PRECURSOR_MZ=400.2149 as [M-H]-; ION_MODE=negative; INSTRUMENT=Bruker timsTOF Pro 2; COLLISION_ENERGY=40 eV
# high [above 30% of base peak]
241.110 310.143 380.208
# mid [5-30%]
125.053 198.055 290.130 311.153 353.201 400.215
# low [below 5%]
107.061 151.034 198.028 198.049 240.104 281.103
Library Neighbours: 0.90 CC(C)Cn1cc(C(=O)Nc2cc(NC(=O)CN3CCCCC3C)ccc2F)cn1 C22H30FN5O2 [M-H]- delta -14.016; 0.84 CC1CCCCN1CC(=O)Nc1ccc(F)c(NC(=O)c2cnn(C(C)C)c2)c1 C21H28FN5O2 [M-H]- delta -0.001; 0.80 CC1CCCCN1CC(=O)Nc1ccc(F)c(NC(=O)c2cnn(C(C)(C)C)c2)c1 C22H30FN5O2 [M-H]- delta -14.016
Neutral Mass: 401.2227
Candidate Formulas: C21H28FN5O2 (-1.3 ppm), C16H28F5N5O (+1.9 ppm), C16H31N7O3S (+3.2 ppm), C17H36FNO6S (-6.4 ppm), C16H35NO10 (-9.8 ppm); 58 CHNOPSFCl formulas within 10 ppm
Formula: C21H28FN5O2
Fragments: 380.208 C21H26N5O2-, 310.143 C17H18N4O2-, 241.110 C13H13N4O-
Groups: amide; tertiary amine; benzene ring; piperidine; pyrazole; aryl fluoride
Smiles: CCCn1cc(C(=O)Nc2cc(NC(=O)CN3CCCCC3C)ccc2F)cn1
